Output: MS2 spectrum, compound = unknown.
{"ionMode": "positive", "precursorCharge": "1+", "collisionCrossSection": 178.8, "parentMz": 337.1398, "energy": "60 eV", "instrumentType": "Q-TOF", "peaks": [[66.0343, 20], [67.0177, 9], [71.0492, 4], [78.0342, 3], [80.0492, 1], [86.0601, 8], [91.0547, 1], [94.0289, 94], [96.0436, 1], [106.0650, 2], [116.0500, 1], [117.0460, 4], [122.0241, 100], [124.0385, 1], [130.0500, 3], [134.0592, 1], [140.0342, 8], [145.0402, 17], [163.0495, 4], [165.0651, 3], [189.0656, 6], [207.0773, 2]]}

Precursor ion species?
[M+H]+
Molecular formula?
C16H20N2O6
SMILES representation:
O=C(O)CC1COCCN1C(=O)c1ccnc(OC2CCOC2)c1
What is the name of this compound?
2-{4-[2-(oxolan-3-yloxy)pyridine-4-carbonyl]morpholin-3-yl}acetic acid
